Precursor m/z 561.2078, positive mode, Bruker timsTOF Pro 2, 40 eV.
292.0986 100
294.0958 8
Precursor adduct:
[2M+Na]+
What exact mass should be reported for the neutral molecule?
269.1086
What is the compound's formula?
C13H19NO3S
Top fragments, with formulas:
292.0986 C13H19NNaO3S+
